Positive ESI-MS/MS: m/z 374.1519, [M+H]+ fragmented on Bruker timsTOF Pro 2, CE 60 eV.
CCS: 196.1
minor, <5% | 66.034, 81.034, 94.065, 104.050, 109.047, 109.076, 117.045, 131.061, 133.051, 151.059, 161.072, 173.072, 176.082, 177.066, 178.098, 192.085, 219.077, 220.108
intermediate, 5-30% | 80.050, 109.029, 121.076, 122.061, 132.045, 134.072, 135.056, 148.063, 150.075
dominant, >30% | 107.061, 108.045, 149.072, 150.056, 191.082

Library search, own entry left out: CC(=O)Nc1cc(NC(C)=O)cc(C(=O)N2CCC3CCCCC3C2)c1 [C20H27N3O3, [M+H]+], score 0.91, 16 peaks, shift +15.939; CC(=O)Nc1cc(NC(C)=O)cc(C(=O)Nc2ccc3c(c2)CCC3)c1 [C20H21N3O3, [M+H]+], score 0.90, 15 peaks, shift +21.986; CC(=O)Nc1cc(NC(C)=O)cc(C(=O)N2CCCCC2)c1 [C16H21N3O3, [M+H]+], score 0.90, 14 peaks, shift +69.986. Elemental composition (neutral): C19H20FN3O4. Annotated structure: CC(=O)Nc1cc(NC(C)=O)cc(C(=O)NCCOc2ccccc2F)c1.
